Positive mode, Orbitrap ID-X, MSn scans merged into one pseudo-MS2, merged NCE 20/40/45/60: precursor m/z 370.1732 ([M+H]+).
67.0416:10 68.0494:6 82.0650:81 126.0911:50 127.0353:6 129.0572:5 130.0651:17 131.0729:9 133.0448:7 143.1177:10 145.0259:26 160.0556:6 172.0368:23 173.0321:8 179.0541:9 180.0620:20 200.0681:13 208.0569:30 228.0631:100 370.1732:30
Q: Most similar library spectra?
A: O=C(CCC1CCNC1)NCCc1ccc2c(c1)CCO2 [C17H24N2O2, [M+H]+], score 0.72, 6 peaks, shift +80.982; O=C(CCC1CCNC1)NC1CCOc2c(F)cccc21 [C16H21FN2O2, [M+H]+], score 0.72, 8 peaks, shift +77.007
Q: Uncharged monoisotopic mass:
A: 369.1664
Q: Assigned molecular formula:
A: C18H22F3N3O2
Q: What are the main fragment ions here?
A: 228.0631 C11H9F3NO+, 126.0911 C7H12NO+, 82.0650 C5H8N+
Q: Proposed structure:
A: N1(c2cccc(C(F)(F)F)c2)CC(NC(=O)CCC2CCNC2)CC1=O
